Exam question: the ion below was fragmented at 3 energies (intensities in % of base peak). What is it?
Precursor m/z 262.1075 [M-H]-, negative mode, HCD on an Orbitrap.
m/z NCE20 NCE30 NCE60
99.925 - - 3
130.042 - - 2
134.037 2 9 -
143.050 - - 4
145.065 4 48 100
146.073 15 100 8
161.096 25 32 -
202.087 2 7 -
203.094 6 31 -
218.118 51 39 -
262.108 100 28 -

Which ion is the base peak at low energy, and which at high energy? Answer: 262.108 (C14H16NO4-) and 145.065 (C10H9O-), respectively.
1. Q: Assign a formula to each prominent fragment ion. 218.118 C13H16NO2-, 203.094 C12H13NO2-, 161.096 C11H13O-, 146.073 C10H10O-, 145.065 C10H9O-
2. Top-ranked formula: C14H17NO4
3. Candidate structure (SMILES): O=C1CCC(C(=O)O)C(c2ccc(OC)cc2)N1C
